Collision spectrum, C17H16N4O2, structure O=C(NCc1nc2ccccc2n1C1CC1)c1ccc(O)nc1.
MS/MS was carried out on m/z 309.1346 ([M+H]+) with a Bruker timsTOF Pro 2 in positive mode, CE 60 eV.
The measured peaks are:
HIGH | 156.0686 [C10H8N2+] 122.0242 [C6H4NO2+] 94.0293 [C5H4NO+] 169.0762 [C11H9N2+] 102.0343 [C7H4N+] 171.0920 [C11H11N2+]
MID | 143.0612 [C9H7N2+] 129.0524 131.0613 [C8H7N2+] 132.0690 [C8H8N2+] 77.0384 [C6H5+] 130.0654 66.0338 [C4H4N+] 155.0612 [C10H7N2+] 119.0611 [C7H7N2+] 92.0506
Ion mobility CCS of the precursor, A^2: 175.1
